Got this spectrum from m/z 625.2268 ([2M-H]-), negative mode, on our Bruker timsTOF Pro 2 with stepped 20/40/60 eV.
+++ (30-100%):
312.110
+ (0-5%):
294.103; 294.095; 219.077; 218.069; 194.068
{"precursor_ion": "C30H29N10O6-", "formula": "C15H15N5O3", "smiles": "Cn1c(=O)c2c(nc3n2CCN3c2ccccc2O)n(C)c1=O"}
